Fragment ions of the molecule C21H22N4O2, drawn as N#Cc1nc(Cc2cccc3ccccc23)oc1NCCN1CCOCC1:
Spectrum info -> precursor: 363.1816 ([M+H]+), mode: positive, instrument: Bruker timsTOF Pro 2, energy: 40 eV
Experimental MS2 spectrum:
strong (>30%): 157.098 141.071 114.092
medium (5-30%): 166.066 100.076
weak (<5%): 178.066 205.077 113.072
Collision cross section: 192.2
